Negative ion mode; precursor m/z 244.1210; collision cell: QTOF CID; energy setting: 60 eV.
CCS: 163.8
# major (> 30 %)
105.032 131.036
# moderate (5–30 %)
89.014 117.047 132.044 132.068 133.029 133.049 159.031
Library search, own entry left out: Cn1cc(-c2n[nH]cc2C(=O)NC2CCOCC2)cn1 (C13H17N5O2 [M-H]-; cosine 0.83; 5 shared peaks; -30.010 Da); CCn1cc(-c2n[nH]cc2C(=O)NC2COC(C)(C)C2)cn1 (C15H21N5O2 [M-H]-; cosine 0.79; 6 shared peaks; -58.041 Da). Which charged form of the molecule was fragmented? [M-H]-. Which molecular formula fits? C12H15N5O. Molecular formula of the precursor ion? C12H14N5O-. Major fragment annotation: 159.031 C7H3N4O-; 133.029 C6H3N3O-; 131.036 C6H3N4-. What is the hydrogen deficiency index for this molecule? 8. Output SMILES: CCn1cc(-c2n[nH]cc2C(=O)NC2CC2)cn1.
